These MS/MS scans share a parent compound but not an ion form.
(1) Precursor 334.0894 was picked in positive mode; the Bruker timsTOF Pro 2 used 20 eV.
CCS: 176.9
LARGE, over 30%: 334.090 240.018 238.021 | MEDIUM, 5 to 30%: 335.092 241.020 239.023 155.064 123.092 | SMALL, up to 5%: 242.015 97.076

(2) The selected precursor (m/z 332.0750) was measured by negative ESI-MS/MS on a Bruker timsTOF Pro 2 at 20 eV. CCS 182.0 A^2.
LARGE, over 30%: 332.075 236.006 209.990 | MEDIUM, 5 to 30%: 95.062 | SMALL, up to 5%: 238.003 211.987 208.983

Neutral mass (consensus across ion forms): 333.0821 from 334.0894 as [M+H]+; 333.0823 from 332.0750 as [M-H]-
formula: C15H16ClN5S
fragments: from the [M-H]- precursor, 236.006 C10H7ClN3S-; 209.990 C8H5ClN3S-; 208.983 C8H4ClN3S-; 95.062 C5H7N2-
smiles: Cc1cc(C)n(CCSc2nnc(-c3ccc(Cl)cc3)[nH]2)n1
